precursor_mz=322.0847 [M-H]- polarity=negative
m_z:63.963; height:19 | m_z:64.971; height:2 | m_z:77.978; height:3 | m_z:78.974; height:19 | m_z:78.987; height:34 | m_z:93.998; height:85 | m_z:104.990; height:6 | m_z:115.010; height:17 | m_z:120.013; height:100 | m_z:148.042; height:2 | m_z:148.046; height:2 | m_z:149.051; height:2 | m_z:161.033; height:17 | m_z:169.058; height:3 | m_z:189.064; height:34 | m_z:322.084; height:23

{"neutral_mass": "323.0915", "formula": "C12H16F3N3O2S", "smiles": "CS(=O)(=O)NC1CCN(c2ccc(C(F)(F)F)cn2)CC1", "name": "N-{1-[5-(trifluoromethyl)pyridin-2-yl]piperidin-4-yl}methanesulfonamide", "instrument": "Bruker timsTOF Pro 2", "collision_energy": "40 eV", "ccs": "172.9"}
